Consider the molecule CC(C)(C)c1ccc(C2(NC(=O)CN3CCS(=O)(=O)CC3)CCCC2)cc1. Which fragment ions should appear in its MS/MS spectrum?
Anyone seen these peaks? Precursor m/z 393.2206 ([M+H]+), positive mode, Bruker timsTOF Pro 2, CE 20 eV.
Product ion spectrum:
<mz_values>148.043 193.065 201.164</mz_values>
<intensity_values>5 31 100</intensity_values>
